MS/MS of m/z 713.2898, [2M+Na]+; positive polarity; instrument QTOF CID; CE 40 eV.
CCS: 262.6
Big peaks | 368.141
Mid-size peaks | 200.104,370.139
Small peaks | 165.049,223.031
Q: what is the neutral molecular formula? C18H23N3O2S
Which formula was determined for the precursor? C36H46N6NaO4S2+
Determine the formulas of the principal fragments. 200.104 C11H15NNaO+
List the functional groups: methoxy, urea, benzene ring, thiazole
Can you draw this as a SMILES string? COc1ccccc1C1(CNC(=O)NCc2nc(C)c(C)s2)CC1
